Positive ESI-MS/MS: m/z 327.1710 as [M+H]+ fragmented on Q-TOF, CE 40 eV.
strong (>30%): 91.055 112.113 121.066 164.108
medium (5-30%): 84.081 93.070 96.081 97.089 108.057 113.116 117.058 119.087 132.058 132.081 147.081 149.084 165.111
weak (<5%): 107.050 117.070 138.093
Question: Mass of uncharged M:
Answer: 326.1630
Question: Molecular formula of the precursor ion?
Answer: C19H23N2O3+
Question: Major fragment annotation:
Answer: 164.108 C10H14NO+; 147.081 C10H11O+; 132.081 C9H10N+; 121.066 C8H9O+; 91.055 C7H7+
Question: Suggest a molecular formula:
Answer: C19H22N2O3
Question: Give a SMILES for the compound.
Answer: COc1ccccc1C1CC1NC(=O)NCCc1cccc(O)c1
